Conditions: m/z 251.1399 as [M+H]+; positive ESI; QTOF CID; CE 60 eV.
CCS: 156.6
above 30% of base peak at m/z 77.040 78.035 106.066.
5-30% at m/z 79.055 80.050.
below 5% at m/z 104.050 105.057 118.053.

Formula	C13H18N2O3
Smiles	CCc1cccnc1C(=O)NCC1COCCO1
